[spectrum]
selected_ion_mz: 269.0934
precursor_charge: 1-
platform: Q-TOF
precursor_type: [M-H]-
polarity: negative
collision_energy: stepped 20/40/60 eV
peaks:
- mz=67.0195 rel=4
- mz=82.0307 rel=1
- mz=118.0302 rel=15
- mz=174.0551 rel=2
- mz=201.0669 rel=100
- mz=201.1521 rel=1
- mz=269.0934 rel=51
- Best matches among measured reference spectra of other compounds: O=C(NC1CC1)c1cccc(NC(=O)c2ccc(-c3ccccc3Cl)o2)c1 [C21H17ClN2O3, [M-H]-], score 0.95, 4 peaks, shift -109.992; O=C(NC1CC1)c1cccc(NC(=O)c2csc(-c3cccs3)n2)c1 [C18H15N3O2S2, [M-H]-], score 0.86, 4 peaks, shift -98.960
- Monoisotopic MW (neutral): 270.1004
- What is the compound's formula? C15H14N2O3
- Major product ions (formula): 201.0669 C11H9N2O2-, 118.0302 C7H4NO-, 67.0195 C4H3O-
- Detected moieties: amide; benzene ring; furan
- Any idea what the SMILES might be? O=C(NC1CC1)c1ccc(NC(=O)c2ccco2)cc1
